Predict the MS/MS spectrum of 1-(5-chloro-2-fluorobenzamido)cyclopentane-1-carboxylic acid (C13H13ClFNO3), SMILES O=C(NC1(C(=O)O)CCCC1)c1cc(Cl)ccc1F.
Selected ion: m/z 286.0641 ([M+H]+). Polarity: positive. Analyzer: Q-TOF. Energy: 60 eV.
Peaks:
- Intense (>30%): 156.989 128.990 108.984
- Moderate (5-30%): 74.016
- Faint (<5%): 94.022 93.014
Ion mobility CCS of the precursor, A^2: 158.6
